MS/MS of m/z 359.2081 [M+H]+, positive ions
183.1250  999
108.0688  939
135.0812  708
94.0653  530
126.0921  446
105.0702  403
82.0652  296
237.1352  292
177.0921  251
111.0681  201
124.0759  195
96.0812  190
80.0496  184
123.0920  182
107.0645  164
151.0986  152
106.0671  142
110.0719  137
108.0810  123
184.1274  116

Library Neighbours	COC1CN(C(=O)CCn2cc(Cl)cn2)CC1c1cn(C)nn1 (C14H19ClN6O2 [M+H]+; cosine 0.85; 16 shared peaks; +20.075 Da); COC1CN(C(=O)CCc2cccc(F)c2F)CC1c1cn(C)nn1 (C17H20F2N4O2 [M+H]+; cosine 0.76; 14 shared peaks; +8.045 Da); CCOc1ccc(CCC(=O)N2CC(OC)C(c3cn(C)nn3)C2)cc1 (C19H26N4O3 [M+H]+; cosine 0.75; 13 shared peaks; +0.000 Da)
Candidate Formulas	C19H26N4O3 (+0.9 ppm), C18H30O7 (+4.7 ppm), C15H22N10O (+8.4 ppm); 45 CHNOPSFCl formulas within 10 ppm
Formula	C19H26N4O3
Groups	amide, methoxy, benzene ring, pyrrolidine
Smiles	COC1CN(C(=O)CCOc2cccc(C)c2C)CC1c1cn(C)nn1
Instrument	Bruker timsTOF Pro 2
Collision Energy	40 eV
Ccs	190.0
